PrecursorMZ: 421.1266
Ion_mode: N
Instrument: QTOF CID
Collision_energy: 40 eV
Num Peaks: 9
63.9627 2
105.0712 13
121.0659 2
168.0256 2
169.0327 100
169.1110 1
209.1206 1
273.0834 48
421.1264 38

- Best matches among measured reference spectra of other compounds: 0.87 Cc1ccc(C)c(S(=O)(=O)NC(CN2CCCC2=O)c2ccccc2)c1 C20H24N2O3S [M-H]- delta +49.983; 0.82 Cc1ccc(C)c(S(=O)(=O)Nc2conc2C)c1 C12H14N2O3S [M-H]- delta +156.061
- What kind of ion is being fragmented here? [M-H]-
- Based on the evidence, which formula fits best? C20H26N2O4S2
- What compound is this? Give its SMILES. Cc1ccc(S(=O)(=O)Nc2cc(S(=O)(=O)N3CCCCC3)ccc2C)c(C)c1
